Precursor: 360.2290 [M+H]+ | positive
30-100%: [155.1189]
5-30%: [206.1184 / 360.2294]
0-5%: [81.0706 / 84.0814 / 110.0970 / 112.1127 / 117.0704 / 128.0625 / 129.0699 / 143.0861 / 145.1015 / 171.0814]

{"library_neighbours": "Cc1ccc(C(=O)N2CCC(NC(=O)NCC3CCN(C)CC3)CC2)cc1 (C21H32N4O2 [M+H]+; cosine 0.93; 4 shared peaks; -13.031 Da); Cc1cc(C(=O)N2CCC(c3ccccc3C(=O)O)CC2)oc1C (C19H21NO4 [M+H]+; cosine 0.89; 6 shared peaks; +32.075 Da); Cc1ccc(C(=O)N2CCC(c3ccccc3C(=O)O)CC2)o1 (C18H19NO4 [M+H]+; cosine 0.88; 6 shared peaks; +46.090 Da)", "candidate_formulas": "C11H31FN7O3P (+2.0 ppm), C20H29N3O3 (+2.3 ppm), C20H29F4N (-5.3 ppm), C17H33N3O3S (-7.1 ppm), C17H30F5NO (-8.4 ppm); 28 CHNOPSFCl formulas within 10 ppm", "formula": "C20H29N3O3", "fragments": "206.1184 C12H16NO2+; 155.1189 C8H15N2O+; 143.0861 C11H11+; 128.0625 C10H8+", "rdbe": "8", "smiles": "CN1CCCC1CCNC(=O)N1CCC(c2ccccc2C(=O)O)CC1", "instrument": "Bruker timsTOF Pro 2", "collision_energy": "stepped 20/40/60 eV", "ccs": "190.3"}
